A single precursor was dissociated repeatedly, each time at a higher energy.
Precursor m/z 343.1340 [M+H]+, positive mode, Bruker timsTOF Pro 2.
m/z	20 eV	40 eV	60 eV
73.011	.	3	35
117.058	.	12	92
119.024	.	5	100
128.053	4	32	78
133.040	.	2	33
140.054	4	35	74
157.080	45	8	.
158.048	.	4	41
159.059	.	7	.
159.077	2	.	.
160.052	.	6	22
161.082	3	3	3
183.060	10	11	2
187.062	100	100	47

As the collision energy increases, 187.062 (C9H7N4O+) gives way to 119.024 (C6H3N2O+) as the dominant ion.
Q: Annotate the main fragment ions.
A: 187.062 C9H7N4O+; 183.060 C8H11N2OS+; 157.080 C7H13N2S+; 140.054 C7H10NS+; 133.040 C7H5N2O+; 128.053 C6H10NS+; 119.024 C6H3N2O+
Q: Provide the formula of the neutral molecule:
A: C16H18N6OS
Q: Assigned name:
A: 3-[2-(5-methyl-1,3-thiazol-2-yl)propyl]-1-[6-(1H-pyrazol-1-yl)pyridin-3-yl]urea
Q: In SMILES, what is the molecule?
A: Cc1cnc(C(C)CNC(=O)Nc2ccc(-n3cccn3)nc2)s1
